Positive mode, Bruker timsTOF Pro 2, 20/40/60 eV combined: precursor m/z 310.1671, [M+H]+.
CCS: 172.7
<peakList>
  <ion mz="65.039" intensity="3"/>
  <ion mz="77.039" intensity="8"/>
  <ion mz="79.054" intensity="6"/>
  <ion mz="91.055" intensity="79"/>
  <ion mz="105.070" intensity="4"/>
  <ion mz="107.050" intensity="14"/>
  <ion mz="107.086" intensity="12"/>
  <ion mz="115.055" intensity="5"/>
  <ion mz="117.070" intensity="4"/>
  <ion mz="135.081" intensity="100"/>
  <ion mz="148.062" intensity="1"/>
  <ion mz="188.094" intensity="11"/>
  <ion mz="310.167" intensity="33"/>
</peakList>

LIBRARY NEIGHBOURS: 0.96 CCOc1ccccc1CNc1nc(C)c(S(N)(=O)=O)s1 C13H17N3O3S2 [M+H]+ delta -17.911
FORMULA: C17H19N5O
FRAGMENTS: 135.081 C9H11O+, 107.050 C7H7O+, 91.055 C7H7+
GROUPS: benzene ring, imidazole, pyrimidine
SMILES: CCOc1ccccc1CNc1ncnc2c1ncn2C1CC1
